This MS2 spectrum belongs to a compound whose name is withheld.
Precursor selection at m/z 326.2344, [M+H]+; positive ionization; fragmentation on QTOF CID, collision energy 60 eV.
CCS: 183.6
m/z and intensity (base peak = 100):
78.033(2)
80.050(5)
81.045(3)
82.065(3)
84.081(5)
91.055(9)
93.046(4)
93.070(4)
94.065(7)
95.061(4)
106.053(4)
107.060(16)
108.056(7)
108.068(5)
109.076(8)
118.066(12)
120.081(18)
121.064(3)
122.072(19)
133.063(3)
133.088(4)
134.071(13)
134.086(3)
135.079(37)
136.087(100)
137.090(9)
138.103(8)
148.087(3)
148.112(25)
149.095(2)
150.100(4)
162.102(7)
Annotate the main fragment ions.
148.112 C10H14N+, 136.087 C7H10N3+, 135.079 C7H9N3+, 122.072 C6H8N3+, 120.081 C8H10N+
What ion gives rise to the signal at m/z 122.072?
C6H8N3+
Best-fit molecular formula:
C19H27N5
What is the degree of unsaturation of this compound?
9
Identify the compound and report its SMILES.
CCN(Cc1cnc(N2CCN(C)CC2)nc1)c1ccccc1C
Can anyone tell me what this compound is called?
N-ethyl-2-methyl-N-{[2-(4-methylpiperazin-1-yl)pyrimidin-5-yl]methyl}aniline
